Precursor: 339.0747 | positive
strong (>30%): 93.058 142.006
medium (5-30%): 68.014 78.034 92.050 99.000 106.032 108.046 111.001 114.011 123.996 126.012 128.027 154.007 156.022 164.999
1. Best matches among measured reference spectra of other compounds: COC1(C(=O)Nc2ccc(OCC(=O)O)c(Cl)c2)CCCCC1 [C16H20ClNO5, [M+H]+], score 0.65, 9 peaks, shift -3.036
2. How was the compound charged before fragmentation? [M+H]+
3. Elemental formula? C15H15ClN2O5
4. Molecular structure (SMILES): CC(C)c1cc(C(=O)Nc2ccc(OCC(=O)O)c(Cl)c2)on1
5. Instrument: Bruker timsTOF Pro 2
6. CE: 60 eV
7. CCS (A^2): 186.6
